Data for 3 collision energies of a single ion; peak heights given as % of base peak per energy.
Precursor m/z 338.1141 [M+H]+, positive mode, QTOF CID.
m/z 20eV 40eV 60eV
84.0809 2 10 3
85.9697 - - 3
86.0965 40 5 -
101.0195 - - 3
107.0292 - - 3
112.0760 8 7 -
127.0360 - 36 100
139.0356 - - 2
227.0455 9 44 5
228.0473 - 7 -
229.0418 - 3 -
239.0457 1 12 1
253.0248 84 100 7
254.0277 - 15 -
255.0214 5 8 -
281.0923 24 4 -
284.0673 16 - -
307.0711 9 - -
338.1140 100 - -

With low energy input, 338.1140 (C16H18F2N3OS+) is the prominent product ion; with high energy input, 127.0360 (C7H5F2+) is.
Formula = C16H17F2N3OS
Smiles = N(C(=O)N(C)CC1CC1)c1ncc(Cc2c(F)cccc2F)s1
